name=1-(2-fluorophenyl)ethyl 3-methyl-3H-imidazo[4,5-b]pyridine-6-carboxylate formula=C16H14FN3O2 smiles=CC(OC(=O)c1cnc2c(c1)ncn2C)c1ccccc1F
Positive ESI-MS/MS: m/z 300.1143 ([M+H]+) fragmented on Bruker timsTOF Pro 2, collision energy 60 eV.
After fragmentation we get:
tall [over 30%]:
132.0562 134.0720
medium [5 to 30%]:
178.0621 [C8H8N3O2+] 93.0452 107.0614 119.0484 [C8H7O+] 117.0456
short [up to 5%]:
105.0457 118.0406 90.0343 92.0374 80.0502
